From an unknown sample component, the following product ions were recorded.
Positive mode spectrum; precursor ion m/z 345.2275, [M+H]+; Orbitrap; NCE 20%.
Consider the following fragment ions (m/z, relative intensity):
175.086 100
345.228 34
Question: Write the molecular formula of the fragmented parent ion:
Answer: C19H29N4O2+
Question: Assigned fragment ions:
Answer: 175.086 C10H11N2O+
Question: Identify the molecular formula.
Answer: C19H28N4O2
Question: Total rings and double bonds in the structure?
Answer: 8
Question: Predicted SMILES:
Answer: c1(N2CCCC2)ncccc1C(=O)N1CCCC(NC(=O)C(C)C)C1
